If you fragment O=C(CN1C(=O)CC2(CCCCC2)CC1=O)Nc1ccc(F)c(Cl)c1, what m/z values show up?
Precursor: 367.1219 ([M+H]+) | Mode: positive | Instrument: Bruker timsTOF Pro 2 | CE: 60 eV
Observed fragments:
67.054=9 (C5H7+)
79.055=8 (C6H7+)
81.070=18 (C6H9+)
95.086=24 (C7H11+)
109.101=14 (C8H13+)
123.081=100 (C8H11O+)
137.097=7 (C9H13O+)
Collision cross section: 186.9
